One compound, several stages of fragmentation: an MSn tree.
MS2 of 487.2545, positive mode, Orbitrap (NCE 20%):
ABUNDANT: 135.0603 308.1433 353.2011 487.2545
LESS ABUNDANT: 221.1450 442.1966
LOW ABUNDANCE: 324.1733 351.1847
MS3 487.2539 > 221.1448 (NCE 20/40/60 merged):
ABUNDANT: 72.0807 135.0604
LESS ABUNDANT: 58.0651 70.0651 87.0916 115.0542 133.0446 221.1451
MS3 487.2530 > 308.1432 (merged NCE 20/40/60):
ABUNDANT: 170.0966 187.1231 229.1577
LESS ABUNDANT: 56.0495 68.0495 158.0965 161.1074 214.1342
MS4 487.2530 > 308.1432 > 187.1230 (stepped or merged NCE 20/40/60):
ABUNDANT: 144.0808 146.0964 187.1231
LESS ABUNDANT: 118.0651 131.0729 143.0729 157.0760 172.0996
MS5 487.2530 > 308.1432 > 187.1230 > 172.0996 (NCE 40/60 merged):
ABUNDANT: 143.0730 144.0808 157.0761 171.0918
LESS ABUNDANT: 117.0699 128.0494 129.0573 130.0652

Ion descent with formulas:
C26H36FN4O2S+ -(C13H18N2O2S)-> C13H18FN2+
adduct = [M+H]+
formula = C26H35FN4O2S
smiles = CN(C)C1CN(C2CCc3cccc(F)c32)CC1c1ccc(N2CCN(S(C)(=O)=O)CC2)cc1
